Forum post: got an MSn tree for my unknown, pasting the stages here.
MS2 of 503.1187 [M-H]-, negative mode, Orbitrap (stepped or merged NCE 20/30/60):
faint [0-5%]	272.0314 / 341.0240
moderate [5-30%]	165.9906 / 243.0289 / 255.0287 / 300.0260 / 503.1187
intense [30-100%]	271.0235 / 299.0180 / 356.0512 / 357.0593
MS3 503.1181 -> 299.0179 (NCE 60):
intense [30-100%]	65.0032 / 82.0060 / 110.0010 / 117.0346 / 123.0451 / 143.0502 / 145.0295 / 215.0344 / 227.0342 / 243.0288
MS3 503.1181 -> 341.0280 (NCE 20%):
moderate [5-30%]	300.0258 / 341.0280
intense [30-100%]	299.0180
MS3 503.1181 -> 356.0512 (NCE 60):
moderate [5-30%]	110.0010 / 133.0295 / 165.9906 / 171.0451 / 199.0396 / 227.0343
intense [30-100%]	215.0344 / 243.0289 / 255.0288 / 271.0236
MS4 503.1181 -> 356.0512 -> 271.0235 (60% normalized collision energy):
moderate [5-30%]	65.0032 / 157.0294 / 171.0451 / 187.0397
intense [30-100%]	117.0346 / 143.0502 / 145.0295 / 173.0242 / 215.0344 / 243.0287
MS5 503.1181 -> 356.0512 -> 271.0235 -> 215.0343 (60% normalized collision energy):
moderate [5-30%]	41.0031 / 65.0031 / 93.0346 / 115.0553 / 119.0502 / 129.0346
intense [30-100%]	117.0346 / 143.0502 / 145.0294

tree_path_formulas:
C24H23O12- -(C9H16O5)-> C15H7O7-
C24H23O12- -(C7H14O4)-> C17H9O8-
C24H23O12- -(C6H11O4)-> C18H12O8- -(C4H5O2)-> C14H7O6- -(C2O2)-> C12H7O4-
Which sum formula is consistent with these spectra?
C24H24O12
Deduced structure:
COc1cc(O)c2c(=O)c(OC3OC(C)C(O)C(O)C3O)c(-c3ccc(O)cc3)oc2c1OC(C)=O
